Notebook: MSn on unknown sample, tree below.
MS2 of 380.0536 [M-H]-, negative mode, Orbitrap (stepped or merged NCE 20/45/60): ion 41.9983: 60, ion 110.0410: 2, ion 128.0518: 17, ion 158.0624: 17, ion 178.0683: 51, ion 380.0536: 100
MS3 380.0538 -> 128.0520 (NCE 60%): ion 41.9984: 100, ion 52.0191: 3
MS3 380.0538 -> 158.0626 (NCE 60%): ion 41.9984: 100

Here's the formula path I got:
C15H17ClF2NO4S- -(C9H10ClFO3S)-> C6H7FNO-
C15H17ClF2NO4S- -(C8H8ClFO2S)-> C7H9FNO2-
Chemical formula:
C15H18ClF2NO4S
In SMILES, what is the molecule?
O=C(NS(=O)(=O)CCc1cccc(Cl)c1)C(F)(F)C1CCOCC1
